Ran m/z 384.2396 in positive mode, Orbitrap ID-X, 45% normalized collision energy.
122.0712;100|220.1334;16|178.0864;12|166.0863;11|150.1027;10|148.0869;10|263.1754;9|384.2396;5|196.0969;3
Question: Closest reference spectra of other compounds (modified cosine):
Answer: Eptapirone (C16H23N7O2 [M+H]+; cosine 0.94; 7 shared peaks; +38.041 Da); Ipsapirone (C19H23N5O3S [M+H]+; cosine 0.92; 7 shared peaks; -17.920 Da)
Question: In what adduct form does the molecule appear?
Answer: [M+H]+
Question: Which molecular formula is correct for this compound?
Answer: C21H29N5O2
Question: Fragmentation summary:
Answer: 220.1334 C13H18NO2+; 178.0864 C10H12NO2+; 166.0863 C9H12NO2+; 150.1027 C8H12N3+; 122.0712 C6H8N3+
Question: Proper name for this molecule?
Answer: Tandospirone
Question: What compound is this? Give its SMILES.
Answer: O=C1C2C3CCC(C3)C2C(=O)N1CCCCN1CCN(c2ncccn2)CC1
